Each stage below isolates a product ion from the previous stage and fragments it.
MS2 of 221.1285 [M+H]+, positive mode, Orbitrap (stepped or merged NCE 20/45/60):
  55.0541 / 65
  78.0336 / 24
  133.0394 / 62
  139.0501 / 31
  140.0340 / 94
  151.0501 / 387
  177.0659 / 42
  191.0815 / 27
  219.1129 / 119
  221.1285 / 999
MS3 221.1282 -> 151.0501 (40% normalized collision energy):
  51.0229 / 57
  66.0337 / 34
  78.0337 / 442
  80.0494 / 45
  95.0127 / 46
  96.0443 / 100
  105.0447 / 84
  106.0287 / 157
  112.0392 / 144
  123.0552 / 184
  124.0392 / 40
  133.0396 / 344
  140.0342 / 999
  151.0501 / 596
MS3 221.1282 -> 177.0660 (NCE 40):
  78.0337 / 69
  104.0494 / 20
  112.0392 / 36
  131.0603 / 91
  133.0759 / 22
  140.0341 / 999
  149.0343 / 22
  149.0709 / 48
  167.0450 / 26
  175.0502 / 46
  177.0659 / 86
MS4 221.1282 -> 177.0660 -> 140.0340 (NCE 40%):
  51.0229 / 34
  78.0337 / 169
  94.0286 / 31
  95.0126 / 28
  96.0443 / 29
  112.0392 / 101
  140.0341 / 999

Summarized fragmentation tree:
C12H17N2O2+ -(C5H10)-> C7H7N2O2+
C12H17N2O2+ -(C3H8)-> C9H9N2O2+
{"formula": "C12H16N2O2", "smiles": "CC1CCN(c2ccc(C(=O)O)cn2)CC1", "name": "6-(4-methylpiperidin-1-yl)pyridine-3-carboxylic acid"}
